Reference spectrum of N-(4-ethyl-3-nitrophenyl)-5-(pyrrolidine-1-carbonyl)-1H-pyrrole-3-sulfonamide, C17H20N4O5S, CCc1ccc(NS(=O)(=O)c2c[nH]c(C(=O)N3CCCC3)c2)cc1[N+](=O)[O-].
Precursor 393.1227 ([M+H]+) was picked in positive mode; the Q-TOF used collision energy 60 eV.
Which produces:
- major (> 30 %): 70.066; 72.081; 94.029; 164.095
- moderate (5–30 %): 66.034; 80.050; 91.055; 93.021; 98.060; 108.009; 117.058; 118.064; 119.073; 120.081; 121.077; 122.060; 124.076; 155.975; 163.087; 179.082
